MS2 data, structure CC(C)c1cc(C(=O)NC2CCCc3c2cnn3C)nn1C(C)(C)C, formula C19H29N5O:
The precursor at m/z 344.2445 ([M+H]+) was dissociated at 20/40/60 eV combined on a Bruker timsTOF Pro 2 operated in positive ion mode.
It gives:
dominant, above 30% of base peak:
135.092
intermediate, 5-30%:
344.245,137.071,154.098
minor, below 5%:
94.065,210.161,108.081
